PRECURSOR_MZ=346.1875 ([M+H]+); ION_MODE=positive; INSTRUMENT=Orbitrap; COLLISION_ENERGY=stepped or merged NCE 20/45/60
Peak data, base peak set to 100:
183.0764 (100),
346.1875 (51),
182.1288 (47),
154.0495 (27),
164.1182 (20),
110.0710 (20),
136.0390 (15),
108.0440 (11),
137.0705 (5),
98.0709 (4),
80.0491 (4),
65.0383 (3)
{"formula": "C17H23N5O3", "smiles": "Cc1nn(C)c(=O)c(C(=O)Nc2cc(C3CCCOC3)nn2C)c1C"}
